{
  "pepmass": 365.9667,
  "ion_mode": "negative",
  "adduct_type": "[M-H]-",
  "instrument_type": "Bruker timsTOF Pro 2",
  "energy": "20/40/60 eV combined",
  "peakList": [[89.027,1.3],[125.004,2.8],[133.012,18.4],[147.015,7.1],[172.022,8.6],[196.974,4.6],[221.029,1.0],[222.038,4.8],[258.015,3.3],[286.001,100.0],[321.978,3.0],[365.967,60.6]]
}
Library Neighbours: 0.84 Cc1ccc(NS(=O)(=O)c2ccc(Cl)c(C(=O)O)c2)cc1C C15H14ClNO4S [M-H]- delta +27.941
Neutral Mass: 366.9740
Candidate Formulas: C15H10ClNO4S2 (0.0 ppm), C13H4ClF2N5O2S (-0.7 ppm), C8H5Cl2F2N9S (+1.6 ppm), C10H4F3N3O7S (+4.8 ppm); 124 CHNOPSFCl formulas within 10 ppm
Formula: C15H10ClNO4S2
Fragments: 321.978 C14H9ClNO2S2-, 286.001 C14H8NO2S2-, 196.974 C8H5O2S2-, 133.012 C8H5S-
Groups: carboxylic acid, aniline nitrogen, sulfonamide, benzene ring, thiophene, aryl chloride
Name: 4-(1-benzothiophene-3-sulfonamido)-2-chlorobenzoic acid
Smiles: O=C(O)c1ccc(NS(=O)(=O)c2csc3ccccc23)cc1Cl
